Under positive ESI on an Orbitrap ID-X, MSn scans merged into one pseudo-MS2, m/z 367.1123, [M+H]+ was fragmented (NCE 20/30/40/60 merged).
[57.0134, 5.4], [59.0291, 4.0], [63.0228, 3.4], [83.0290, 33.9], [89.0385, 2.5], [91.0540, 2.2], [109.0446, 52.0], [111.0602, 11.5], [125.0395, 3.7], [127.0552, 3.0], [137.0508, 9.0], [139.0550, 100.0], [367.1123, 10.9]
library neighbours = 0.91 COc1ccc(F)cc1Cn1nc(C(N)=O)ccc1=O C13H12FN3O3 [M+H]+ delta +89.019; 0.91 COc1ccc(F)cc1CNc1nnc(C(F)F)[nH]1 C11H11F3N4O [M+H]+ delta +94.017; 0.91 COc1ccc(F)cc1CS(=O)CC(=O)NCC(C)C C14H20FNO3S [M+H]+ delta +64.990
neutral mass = 366.1050
formula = C17H19FN2O4S
precursor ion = C17H20FN2O4S+
diagnostic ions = 109.0446 = fluorobenzyl, 91.0540 = benzyl/tropylium
smiles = COc1ccc(Cn2cccc(S(=O)(=O)N3CCCC3)c2=O)cc1F
name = 1-[(3-FLUORO-4-METHOXYPHENYL)METHYL]-3-(PYRROLIDINE-1-SULFONYL)-1,2-DIHYDROPYRIDIN-2-ONE
